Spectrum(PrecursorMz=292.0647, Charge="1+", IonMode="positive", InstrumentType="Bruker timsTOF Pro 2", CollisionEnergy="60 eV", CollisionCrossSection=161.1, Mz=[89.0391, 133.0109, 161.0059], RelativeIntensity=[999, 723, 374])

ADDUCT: [M+H]+
NEUTRAL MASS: 291.0565
FORMULA: C14H13NO4S
FRAGMENTS: 161.0059 C9H5OS+, 133.0109 C8H5S+
SMILES: OC(=O)C1CN(C(=O)c2csc3ccccc23)CCO1
